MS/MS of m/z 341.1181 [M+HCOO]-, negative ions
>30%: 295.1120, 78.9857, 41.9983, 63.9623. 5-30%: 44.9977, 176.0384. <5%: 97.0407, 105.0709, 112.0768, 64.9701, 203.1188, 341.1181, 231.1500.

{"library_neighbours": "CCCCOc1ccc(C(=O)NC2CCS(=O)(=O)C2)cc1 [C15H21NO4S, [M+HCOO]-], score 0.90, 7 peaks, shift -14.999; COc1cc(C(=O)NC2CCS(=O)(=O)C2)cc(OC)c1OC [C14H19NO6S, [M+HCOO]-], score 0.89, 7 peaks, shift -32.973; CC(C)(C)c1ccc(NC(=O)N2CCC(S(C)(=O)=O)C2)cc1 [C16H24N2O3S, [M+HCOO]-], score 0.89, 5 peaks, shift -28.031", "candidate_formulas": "C14H20N2O3S (+1.5 ppm), C13H22ClFO4 (+2.8 ppm), C11H18F6O2 (-4.1 ppm), C9H21ClN6OS (+4.4 ppm), C8H21N6O2PS (+4.9 ppm); 19 CHNOPSFCl formulas within 5 ppm", "formula": "C14H20N2O3S", "fragments": "295.1120 C14H19N2O3S-; 176.0384 C6H10NO3S-; 78.9857 CH3O2S-; 63.9623 O2S-; 41.9983 CNO-", "diagnostic_ions": "41.9983 = cyanate", "smiles": "Cc1cccc(CNC2(C(N)=O)CCS(=O)(=O)CC2)c1", "instrument": "Orbitrap ID-X, MSn scans merged into one pseudo-MS2", "collision_energy": "merged NCE 15/20/40/60"}
